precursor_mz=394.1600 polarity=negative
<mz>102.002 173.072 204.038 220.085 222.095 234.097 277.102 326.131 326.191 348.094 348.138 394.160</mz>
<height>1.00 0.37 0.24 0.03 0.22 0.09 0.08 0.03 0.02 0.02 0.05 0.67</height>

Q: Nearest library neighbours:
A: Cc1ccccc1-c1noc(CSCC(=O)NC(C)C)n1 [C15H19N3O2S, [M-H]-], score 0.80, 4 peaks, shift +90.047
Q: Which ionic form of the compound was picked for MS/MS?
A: [M-H]-
Q: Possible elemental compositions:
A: C22H25N3O2S (+1.3 ppm), C14H21N9O5 (+1.8 ppm), C11H25ClF3N7O3 (+3.4 ppm), C19H23F2N3O4 (+4.1 ppm), C12H26F4N5O3P (-9.3 ppm); 98 CHNOPSFCl formulas within 10 ppm
Q: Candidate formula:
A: C22H25N3O2S
Q: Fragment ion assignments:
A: 234.097 C13H16NOS-; 222.095 C12H16NOS-; 204.038 C10H8N2OS-; 173.072 C10H9N2O-; 102.002 C3H4NOS-
Q: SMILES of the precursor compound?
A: CCc1ccc(C(C)NC(=O)CSCc2nc(-c3ccccc3C)no2)cc1
Q: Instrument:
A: Bruker timsTOF Pro 2
Q: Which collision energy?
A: 20 eV
Q: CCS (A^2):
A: 193.6
